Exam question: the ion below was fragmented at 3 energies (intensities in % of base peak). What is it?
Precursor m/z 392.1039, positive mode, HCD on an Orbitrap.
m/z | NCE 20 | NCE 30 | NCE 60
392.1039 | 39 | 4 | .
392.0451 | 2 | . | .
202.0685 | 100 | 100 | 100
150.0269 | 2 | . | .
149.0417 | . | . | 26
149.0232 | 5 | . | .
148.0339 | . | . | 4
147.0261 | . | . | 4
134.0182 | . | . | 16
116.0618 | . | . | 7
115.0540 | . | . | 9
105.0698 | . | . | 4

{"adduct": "[M+H]+", "fragments": "202.0685 C12H12NS+", "formula": "C19H16F3N3OS", "smiles": "Cc1sc(CCNC(=O)c2ccc(C(F)(F)F)nc2)nc1-c1ccccc1"}
